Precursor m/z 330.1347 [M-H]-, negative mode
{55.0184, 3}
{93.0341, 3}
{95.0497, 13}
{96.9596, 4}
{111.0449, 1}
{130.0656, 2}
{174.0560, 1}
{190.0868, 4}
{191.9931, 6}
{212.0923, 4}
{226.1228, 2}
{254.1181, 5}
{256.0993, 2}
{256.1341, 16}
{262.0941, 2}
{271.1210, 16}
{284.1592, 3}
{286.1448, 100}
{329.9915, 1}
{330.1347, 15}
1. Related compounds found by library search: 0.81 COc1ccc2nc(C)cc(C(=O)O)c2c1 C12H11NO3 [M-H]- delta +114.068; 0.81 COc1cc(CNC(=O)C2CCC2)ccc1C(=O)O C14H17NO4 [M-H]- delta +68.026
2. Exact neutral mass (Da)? 331.1420
3. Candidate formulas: C18H21NO5 (0.0 ppm), C14H17F4N5 (-0.1 ppm), C9H23F2N7S2 (-1.4 ppm), C12H27Cl2N3O3 (-2.9 ppm); 22 CHNOPSFCl formulas within 5 ppm
4. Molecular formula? C18H21NO5
5. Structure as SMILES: COc1cc2c(cc1OC)CN(C(C)c1ccc(C(=O)O)o1)CC2
6. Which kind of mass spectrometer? Orbitrap ID-X
7. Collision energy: NCE 20
